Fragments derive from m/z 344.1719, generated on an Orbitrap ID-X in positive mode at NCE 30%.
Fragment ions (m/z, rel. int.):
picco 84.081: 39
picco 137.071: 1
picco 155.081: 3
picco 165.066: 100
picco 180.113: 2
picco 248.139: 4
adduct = [M+H]+
candidate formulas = C16H29Cl2F2N (+0.3 ppm), C17H21N5O3 (+0.5 ppm), C16H25NO7 (+4.4 ppm), C16H26ClN3O3 (-4.8 ppm); 21 CHNOPSFCl formulas within 5 ppm
formula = C17H21N5O3
fragments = 248.139 C13H18N3O2+; 165.066 C8H9N2O2+; 84.081 C5H10N+
smiles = Cc1ncn(CC(=O)N2CCCC(Oc3ncccn3)C2)c(=O)c1C
